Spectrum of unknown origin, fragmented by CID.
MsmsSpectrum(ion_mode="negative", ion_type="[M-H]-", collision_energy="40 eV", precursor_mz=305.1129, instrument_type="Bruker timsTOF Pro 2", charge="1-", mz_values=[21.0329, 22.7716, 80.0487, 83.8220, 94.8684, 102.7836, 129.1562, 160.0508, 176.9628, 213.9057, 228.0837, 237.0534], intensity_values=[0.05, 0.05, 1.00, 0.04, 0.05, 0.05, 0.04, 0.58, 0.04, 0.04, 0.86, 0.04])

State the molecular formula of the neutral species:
C16H16F2N2O2
Elucidated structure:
Cc1cc[nH]c1C(=O)N1CC(O)CC1c1cc(F)ccc1F
